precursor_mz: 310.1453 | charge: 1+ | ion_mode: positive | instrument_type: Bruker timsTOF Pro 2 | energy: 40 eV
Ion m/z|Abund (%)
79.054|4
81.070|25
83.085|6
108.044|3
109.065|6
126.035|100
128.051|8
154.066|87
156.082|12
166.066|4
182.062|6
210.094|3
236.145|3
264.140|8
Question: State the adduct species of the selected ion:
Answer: [M+H]+
Question: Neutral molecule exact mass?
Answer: 309.1376
Question: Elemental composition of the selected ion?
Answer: C16H21FNO4+
Question: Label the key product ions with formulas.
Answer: 264.140 C15H19FNO2+; 156.082 C8H11FNO+; 154.066 C8H9FNO+; 126.035 C6H5FNO+; 81.070 C6H9+
Question: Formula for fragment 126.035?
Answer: C6H5FNO+
Question: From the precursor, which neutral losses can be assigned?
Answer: CH2O2 (formic acid (or H2O + CO)) to 264.140
Question: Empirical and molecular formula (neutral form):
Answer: C16H20FNO4
Question: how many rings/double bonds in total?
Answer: 7
Question: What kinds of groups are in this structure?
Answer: carboxylic acid, amide, benzene ring, aryl fluoride
Question: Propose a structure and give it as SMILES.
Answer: CCOc1ccc(NC(=O)C2CCCC(C(=O)O)C2)c(F)c1
